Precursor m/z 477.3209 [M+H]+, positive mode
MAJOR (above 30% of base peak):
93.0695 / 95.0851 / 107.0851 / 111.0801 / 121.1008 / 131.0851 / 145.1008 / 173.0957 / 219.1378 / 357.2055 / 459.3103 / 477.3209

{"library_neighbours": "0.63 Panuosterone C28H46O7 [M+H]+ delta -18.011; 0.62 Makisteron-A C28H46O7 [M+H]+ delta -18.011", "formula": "C28H44O6", "precursor_ion": "C28H45O6+", "class": "Lipids and lipid-like molecules > Steroids and steroid derivatives > Bile acids, alcohols and derivatives", "smiles": "C=C(CC(O)C(C)(O)C1CCC2(O)C3=CC(=O)C4CC(O)C(O)CC4(C)C3CCC12C)C(C)C", "name": "Ergosta-7,24(28)-dien-6-one, 2,3,14,20,22-pentahydroxy-, (2beta,3beta,5beta,22R)-", "instrument": "Orbitrap ID-X, MSn scans merged into one pseudo-MS2", "collision_energy": "merged NCE 20/30/40/60"}
